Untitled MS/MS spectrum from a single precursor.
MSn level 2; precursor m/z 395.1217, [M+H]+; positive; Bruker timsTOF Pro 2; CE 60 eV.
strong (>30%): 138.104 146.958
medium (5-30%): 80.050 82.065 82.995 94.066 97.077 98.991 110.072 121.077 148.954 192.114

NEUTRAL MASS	394.1133
FORMULA	C17H22N4O3S2
RDBE	9
GROUPS	amide, sulfonamide, piperidine, thiophene, pyrazole
SMILES	Cn1nc2c(c1NC(=O)C1CCN(S(=O)(=O)c3cccs3)CC1)CCC2
